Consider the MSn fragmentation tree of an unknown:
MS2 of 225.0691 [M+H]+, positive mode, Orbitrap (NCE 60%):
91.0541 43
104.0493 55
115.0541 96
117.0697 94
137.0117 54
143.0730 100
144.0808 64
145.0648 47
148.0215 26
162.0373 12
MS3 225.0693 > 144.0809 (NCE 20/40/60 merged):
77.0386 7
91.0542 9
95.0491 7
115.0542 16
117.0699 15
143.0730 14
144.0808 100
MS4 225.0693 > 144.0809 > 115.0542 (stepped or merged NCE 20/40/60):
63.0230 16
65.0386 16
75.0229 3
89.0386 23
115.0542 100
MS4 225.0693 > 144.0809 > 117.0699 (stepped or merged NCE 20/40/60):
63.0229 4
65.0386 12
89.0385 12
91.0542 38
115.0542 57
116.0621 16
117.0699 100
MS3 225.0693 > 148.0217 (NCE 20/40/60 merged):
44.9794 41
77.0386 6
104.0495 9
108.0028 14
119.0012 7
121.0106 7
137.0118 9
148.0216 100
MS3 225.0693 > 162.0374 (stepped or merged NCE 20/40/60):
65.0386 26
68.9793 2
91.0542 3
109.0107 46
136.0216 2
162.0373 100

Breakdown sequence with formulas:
C10H13N2O2S+ -(H3NO2S)-> C10H10N+ -(CH3N)-> C9H7+
C10H13N2O2S+ -(H3NO2S)-> C10H10N+ -(CHN)-> C9H9+
C10H13N2O2S+ -(C2H7NO2)-> C8H6NS+
C10H13N2O2S+ -(CH5NO2)-> C9H8NS+
formula	C10H12N2O2S
smiles	O=S1(=O)NC2CCCN2c2ccccc21
